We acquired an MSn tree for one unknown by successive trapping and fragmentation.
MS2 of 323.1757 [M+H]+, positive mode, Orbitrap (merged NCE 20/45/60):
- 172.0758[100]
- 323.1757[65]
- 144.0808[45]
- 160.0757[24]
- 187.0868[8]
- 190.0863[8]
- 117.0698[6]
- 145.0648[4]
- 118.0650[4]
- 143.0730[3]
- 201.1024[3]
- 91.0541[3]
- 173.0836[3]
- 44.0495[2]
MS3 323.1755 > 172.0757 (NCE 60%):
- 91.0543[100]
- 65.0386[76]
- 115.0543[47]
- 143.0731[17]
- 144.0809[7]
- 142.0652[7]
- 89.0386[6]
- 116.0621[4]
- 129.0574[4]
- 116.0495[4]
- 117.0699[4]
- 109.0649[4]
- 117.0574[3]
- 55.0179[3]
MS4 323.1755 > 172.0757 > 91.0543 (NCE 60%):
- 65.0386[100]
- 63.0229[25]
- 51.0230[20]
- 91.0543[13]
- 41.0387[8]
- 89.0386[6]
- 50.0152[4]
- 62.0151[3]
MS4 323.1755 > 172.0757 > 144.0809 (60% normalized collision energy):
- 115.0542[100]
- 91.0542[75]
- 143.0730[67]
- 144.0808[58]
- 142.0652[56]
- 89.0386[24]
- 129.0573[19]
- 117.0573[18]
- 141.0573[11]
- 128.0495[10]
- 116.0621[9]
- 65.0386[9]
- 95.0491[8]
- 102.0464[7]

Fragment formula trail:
C20H23N2O2+ -(C9H13NO)-> C11H10NO+ -(C4H3NO)-> C7H7+
C20H23N2O2+ -(C9H13NO)-> C11H10NO+ -(CO)-> C10H10N+
Molecular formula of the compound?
C20H22N2O2
Please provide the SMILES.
Cc1ccc2[nH]c(CNCCCOc3ccccc3)cc(=O)c2c1
